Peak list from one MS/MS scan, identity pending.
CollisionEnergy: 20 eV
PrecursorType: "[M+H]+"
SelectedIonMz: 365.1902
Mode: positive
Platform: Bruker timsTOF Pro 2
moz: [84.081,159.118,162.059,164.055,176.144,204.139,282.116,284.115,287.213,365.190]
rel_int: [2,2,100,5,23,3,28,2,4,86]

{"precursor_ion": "C19H29N2O3S+", "fragments": "287.213 C18H27N2O+, 204.139 C13H18NO+, 176.144 C12H18N+, 162.059 C6H12NO2S+", "formula": "C19H28N2O3S", "smiles": "Cc1cc(C)cc(C2CCN(C(=O)C3CCCCN3S(C)(=O)=O)C2)c1"}
